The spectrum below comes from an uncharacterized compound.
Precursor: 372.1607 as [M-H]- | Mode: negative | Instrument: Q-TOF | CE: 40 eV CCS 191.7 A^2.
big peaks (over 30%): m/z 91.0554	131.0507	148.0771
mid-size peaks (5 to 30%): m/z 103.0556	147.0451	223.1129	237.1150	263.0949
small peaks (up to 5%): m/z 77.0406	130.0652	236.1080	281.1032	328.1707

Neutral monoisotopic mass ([M-H]-): 372.1607 + 1.0073 = 373.1680 Da
70 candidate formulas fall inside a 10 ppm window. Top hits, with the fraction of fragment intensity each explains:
C24H23NO3 +0.5 ppm, 100%
C21H24FNO4 -2.6 ppm, 100%
C18H24N5O2P +3.3 ppm, 100%
Fragment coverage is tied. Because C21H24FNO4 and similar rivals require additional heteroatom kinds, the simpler C24H23NO3 is chosen (+0.5 ppm; RDBE 14).
The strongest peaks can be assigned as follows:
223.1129 C16H15O-, loss of C8H7NO2
148.0771 C9H10NO-, loss of C15H12O2
131.0507 C9H7O-, loss of C15H15NO2
103.0556 C8H7-, loss of C16H15NO3
91.0554 C7H7-, loss of C17H15NO3
Explained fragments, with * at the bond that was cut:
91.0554 *Cc1ccccc1
Solution: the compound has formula C24H23NO3 and SMILES c1ccc(C(Cc2ccccc2)NC(=O)CCc2ccccc2C(=O)O)cc1.
